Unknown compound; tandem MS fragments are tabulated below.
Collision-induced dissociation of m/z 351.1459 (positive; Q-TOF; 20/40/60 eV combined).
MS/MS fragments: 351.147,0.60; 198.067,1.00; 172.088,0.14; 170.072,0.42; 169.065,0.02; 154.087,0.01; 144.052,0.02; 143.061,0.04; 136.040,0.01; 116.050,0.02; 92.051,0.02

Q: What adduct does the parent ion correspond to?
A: [M+H]+
Q: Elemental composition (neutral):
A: C19H18N4O3
Q: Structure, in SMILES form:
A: c1cc(Nc2ncccn2)ccc1C(=O)Nc1cccc(OCCO)c1
